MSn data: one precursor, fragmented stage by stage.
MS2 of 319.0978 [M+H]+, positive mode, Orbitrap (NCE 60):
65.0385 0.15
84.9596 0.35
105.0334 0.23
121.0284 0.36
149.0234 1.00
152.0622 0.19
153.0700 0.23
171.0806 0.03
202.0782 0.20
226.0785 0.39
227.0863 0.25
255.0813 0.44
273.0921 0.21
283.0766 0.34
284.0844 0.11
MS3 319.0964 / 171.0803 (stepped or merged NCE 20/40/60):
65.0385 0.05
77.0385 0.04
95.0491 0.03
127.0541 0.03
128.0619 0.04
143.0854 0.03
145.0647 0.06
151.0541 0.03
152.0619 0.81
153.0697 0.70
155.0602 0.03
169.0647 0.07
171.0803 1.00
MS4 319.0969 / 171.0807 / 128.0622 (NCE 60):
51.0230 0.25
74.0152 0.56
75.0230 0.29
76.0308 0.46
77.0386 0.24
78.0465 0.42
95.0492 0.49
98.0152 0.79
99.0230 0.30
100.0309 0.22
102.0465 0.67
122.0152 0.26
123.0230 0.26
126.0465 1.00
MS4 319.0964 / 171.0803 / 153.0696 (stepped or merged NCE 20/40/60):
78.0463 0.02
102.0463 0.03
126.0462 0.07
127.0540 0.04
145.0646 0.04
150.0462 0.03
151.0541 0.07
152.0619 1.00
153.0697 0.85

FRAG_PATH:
C20H15O4+, minus C8H4O3 gives C12H11O+, minus C2H3O gives C10H8+
C20H15O4+, minus C8H4O3 gives C12H11O+, minus H2O gives C12H9+
Formula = C20H14O4
Class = Benzenoids > Benzene and substituted derivatives > Benzophenones
Smiles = O=C(O)c1ccccc1C(=O)c1ccc(O)c(-c2ccccc2)c1
Name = Fendizoic acid
